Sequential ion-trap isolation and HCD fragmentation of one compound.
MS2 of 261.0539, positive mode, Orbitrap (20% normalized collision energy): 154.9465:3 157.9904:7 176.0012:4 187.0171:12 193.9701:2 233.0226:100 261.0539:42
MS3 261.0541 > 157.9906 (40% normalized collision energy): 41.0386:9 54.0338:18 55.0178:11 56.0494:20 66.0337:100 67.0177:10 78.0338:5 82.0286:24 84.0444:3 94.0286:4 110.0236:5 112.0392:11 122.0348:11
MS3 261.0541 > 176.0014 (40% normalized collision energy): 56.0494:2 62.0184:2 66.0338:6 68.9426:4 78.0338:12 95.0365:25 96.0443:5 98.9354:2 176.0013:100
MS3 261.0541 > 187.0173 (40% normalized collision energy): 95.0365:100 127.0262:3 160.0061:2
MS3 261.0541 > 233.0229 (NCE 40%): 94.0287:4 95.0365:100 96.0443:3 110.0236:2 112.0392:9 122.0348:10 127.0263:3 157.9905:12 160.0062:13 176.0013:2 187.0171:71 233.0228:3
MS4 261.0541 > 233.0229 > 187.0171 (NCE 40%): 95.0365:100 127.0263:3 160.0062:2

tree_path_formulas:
C9H13N2O5S+ -(C4H9NO2)-> C5H4NO3S+
C9H13N2O5S+ -(C3H6O2)-> C6H7N2O3S+
C9H13N2O5S+ -(C2H4)-> C7H9N2O5S+ -(CH2O2)-> C6H7N2O3S+
{"adduct": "[M+H]+", "formula": "C9H12N2O5S", "smiles": "N(CC(=O)O)S(=O)(=O)c1ccc(OCC)nc1"}
